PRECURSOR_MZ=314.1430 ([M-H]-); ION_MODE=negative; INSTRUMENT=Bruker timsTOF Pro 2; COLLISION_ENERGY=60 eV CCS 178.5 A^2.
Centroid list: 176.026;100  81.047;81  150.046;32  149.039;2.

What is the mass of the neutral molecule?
315.1495
What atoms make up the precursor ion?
C16H17FN5O-
Note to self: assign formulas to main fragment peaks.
176.026 C8H3FN3O-; 150.046 C7H5FN3-
Which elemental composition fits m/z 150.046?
C7H5FN3-
Determine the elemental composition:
C16H18FN5O
Which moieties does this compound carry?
amide; benzene ring; imidazole; pyrazole; aryl fluoride
Propose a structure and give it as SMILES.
CCn1nc(C)cc1C(=O)Nc1nc2ccc(F)cc2n1CC
